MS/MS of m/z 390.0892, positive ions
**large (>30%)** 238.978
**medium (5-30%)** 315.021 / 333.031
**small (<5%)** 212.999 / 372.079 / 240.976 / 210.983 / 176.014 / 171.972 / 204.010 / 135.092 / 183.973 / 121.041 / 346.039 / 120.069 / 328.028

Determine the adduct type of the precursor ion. [M+H]+. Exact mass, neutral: 389.0810. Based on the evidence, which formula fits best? C18H17Cl2N5O. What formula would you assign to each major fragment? 372.079 C18H16Cl2N5+, 333.031 C15H11Cl2N4O+, 315.021 C15H9Cl2N4+, 238.978 C10H5Cl2N2O+, 212.999 C9H7Cl2N2+. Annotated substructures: amide, tertiary amine, benzene ring, pyridine, pyrazole, aryl chloride. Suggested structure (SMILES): CN(C)Cc1ccnc(NC(=O)c2cnn(-c3ccc(Cl)cc3Cl)c2)c1. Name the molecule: 1-(2,4-dichlorophenyl)-N-{4-[(dimethylamino)methyl]pyridin-2-yl}-1H-pyrazole-4-carboxamide. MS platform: Bruker timsTOF Pro 2. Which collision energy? 40 eV. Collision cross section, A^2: 205.7.
